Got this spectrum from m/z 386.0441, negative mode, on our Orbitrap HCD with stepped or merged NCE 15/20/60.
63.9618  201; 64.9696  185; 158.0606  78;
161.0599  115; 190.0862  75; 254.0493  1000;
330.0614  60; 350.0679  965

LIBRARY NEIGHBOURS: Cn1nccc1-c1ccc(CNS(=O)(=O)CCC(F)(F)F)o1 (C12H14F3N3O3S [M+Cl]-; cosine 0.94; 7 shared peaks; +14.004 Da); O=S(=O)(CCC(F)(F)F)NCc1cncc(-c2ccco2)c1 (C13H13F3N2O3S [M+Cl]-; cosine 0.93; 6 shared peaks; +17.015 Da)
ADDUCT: [M+Cl]-
CANDIDATE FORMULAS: C10H15F2N7OS2 (-0.2 ppm), C11H15ClFN5O5 (+0.4 ppm), C14H16F3NO4S (-1.5 ppm), C8H17F3N5O3PS (+1.5 ppm); 52 CHNOPSFCl formulas within 5 ppm
FORMULA: C14H16F3NO4S
FRAGMENTS: 350.0679 C14H15F3NO4S-, 254.0493 C11H12NO4S-, 63.9618 O2S-
RDBE: 6
GROUPS: methoxy, sulfonamide, benzene ring, furan, trifluoromethyl
SMILES: c12ccccc1cc(C(CNS(=O)(=O)CCC(F)(F)F)OC)o2
